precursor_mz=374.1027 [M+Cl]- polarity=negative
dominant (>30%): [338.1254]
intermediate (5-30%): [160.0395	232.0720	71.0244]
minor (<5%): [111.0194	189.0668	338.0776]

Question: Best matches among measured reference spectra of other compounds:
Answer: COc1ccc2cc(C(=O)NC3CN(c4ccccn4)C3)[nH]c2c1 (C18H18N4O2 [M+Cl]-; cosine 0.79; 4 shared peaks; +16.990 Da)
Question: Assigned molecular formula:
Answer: C17H17N5O3
Question: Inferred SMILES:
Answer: Cn1cccc1-c1noc(CNC(=O)CNC(=O)c2ccccc2)n1
Question: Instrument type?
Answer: Orbitrap ID-X
Question: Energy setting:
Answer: NCE 20
